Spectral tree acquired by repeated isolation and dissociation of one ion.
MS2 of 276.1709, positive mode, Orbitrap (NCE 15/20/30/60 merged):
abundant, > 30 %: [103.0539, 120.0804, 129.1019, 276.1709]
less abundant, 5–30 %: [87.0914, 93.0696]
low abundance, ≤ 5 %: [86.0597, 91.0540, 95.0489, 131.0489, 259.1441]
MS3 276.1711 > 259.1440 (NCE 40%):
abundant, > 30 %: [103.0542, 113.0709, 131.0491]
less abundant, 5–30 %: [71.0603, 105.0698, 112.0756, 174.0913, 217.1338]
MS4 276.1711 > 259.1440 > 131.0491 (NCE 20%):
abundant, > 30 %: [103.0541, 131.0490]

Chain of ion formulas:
C15H22N3O2+ -(H3N)-> C15H19N2O2+ -(C6H12N2O)-> C9H7O+
1. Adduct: [M+H]+
2. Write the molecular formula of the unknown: C15H21N3O2
3. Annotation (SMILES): CC(=O)N1CCN(C(=O)C(N)Cc2ccccc2)CC1
